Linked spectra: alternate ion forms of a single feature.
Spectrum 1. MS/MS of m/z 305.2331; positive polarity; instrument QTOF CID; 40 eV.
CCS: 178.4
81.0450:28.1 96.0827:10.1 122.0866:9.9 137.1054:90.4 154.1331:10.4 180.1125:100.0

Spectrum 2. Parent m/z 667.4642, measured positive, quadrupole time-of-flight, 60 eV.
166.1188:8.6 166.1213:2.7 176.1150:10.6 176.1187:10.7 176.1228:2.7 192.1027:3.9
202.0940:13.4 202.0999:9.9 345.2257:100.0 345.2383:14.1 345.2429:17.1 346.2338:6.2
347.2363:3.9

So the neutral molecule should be 322.2364 from 305.2331 as [M+H-H2O]+, 322.2375 from 667.4642 as [2M+Na]+.
Suggest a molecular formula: C17H30N4O2
Which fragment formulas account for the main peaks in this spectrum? from the [M+H-H2O]+ precursor, 180.1125 C9H14N3O+, 154.1331 C8H16N3+, 137.1054 C8H13N2+, 81.0450 C4H5N2+
Connectivity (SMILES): CC(C)Cn1ccnc1CNC(=O)NCC1(O)CCCCCC1
Which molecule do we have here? 1-[(1-hydroxycycloheptyl)methyl]-3-{[1-(2-methylpropyl)-1H-imidazol-2-yl]methyl}urea
